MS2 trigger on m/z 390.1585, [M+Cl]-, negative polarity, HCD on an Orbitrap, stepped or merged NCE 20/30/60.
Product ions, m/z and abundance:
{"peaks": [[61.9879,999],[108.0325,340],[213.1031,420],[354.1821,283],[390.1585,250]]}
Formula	C20H25N3O3
Fragments	354.1821 C20H24N3O3-; 213.1031 C13H13N2O-
Smiles	Cc1cccc(Oc2ccc(NC(=O)NC3(C)CCOCC3)cn2)c1C
